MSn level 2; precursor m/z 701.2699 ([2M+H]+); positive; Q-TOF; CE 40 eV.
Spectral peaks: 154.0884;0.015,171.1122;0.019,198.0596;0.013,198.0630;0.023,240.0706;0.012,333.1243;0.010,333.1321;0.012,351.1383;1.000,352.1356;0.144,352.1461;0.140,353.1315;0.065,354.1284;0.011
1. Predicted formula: C17H22N2O4S
2. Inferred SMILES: C1(CC(=O)NC2CCS(=O)(=O)c3ccccc32)CCCCC(=O)N1
